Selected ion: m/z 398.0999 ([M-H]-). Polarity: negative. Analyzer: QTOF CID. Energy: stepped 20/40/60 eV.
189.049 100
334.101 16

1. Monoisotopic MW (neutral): 399.1075
2. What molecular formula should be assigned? C20H21N3O2S2
3. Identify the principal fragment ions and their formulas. 334.101 C19H16N3OS-, 189.049 C10H9N2S-
4. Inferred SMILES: Cc1ccccc1-c1cnc(NC(=O)NC(CS(C)=O)c2ccccc2)s1
